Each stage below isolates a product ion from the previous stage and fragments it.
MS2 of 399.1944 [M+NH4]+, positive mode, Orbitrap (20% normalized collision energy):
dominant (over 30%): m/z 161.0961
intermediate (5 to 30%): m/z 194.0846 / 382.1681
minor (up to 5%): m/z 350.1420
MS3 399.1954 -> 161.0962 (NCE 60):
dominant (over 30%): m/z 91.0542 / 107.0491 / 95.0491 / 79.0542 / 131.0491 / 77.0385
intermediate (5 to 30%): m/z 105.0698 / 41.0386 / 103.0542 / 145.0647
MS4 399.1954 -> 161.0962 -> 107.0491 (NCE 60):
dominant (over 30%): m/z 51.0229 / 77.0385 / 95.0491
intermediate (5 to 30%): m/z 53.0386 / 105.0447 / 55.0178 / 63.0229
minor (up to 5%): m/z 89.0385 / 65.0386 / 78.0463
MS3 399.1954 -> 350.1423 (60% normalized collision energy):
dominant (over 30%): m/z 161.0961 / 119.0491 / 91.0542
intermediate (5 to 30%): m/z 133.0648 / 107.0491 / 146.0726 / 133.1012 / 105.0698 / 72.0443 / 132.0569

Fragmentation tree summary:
C19H31N2O5S+ -(C8H18N2O4S)-> C11H13O+ -(C4H6)-> C7H7O+
C19H31N2O5S+ -(CH7NO)-> C18H24NO4S+
{"formula": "C19H27NO5S", "smiles": "COCCN(C(=O)C1CC(C)(C)Oc2ccccc21)C1CCS(=O)(=O)C1", "name": "N-(1,1-dioxo-1lambda6-thiolan-3-yl)-N-(2-methoxyethyl)-2,2-dimethyl-3,4-dihydro-2H-1-benzopyran-4-carboxamide"}
